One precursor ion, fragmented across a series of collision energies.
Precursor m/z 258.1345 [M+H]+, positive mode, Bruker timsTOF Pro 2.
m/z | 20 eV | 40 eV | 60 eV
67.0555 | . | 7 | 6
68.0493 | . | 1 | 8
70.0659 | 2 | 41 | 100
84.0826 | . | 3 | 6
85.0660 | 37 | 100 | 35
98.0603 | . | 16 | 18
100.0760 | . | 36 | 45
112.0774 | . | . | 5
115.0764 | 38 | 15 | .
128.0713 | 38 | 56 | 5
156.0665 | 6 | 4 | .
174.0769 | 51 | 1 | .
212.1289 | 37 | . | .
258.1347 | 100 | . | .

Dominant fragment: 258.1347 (C12H20NO5+) at low energy, 70.0659 (C4H8N+) at high energy.
1. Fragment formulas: 212.1289 C11H18NO3+; 174.0769 C7H12NO4+; 128.0713 C6H10NO2+; 115.0764 C6H11O2+; 100.0760 C5H10NO+; 98.0603 C5H8NO+; 85.0660 C5H9O+; 70.0659 C4H8N+
2. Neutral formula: C12H19NO5
3. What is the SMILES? O=C(O)C1CCCN1C(=O)COCC1CCCO1
